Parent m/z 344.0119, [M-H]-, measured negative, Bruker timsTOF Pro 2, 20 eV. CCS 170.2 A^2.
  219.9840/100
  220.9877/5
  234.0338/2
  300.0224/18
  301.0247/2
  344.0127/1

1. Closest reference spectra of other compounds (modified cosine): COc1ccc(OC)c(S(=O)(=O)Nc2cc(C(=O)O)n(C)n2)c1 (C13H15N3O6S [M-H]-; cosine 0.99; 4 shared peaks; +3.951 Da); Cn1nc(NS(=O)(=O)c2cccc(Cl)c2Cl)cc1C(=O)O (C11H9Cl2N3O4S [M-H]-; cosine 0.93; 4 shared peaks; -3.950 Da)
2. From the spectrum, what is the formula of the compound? C12H12ClN3O5S
3. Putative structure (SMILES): c1(S(=O)(=O)Nc2cc(C(=O)O)n(C)n2)ccc(OC)c(Cl)c1
4. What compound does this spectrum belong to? 3-(3-chloro-4-methoxybenzenesulfonamido)-1-methyl-1H-pyrazole-5-carboxylic acid
